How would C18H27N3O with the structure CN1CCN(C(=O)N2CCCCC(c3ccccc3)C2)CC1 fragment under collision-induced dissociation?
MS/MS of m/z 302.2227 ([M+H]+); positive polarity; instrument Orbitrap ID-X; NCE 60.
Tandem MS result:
# ABUNDANT, above 30% of base peak
91.054 [C7H7+],117.070 [C9H9+],184.112 [C13H14N+],202.123 [C13H16NO+]
# LESS ABUNDANT, 5-30%
70.065 [C4H8N+],84.080 [C5H10N+],156.081 [C11H10N+]
